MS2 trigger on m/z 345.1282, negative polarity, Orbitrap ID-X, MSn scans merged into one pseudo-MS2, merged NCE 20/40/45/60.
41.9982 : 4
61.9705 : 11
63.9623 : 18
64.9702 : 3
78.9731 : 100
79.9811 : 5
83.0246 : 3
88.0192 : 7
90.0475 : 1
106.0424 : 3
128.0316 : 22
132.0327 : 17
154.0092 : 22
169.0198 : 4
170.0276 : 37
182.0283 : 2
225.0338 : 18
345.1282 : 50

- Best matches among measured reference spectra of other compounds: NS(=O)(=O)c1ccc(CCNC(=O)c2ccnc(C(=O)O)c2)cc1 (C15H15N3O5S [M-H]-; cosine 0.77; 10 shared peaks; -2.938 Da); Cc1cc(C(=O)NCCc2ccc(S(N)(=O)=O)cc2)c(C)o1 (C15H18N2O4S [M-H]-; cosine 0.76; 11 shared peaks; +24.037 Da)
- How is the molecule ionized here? [M-H]-
- Provide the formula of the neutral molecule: C18H22N2O3S
- m/z 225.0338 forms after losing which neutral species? C9H12
- Any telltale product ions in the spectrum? 41.9982 = cyanate
- Which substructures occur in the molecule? amide; sulfonamide; benzene ring
- Structure, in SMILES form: CCC(C(=O)NCCc1ccc(S(N)(=O)=O)cc1)c1ccccc1
